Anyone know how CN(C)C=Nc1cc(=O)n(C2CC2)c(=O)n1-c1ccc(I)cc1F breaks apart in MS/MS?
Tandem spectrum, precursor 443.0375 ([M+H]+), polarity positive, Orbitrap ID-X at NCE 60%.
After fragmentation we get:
44.0495 59
46.0651 109
56.0131 51
68.0130 34
73.0759 606
84.0443 32
95.0603 30
98.0600 20
98.0712 64
99.0552 1000
123.0552 312
166.0612 93
259.9369 104
274.9480 35
287.9319 113
302.9791 32
